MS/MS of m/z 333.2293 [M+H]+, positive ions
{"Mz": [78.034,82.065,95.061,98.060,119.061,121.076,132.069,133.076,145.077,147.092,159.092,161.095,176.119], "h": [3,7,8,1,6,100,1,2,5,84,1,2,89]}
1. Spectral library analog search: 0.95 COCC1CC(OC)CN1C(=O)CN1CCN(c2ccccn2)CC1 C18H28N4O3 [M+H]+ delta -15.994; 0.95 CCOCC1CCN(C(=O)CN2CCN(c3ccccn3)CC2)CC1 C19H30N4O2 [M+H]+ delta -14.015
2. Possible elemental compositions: C15H29FN4O3 (-1.0 ppm), C18H28N4O2 (+2.4 ppm), C16H33N2O3P (-2.6 ppm), C15H32N4O2S (-7.7 ppm), C16H27F3N4 (+9.8 ppm); 15 CHNOPSFCl formulas within 10 ppm
3. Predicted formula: C18H28N4O2
4. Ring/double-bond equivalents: 7
5. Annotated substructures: amide, tertiary amine, pyridine, piperazine
6. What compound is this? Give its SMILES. CC1(NC(=O)CCN2CCN(c3ccccn3)CC2)CCOCC1
7. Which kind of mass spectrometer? Bruker timsTOF Pro 2
8. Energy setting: 40 eV
9. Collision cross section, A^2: 189.5
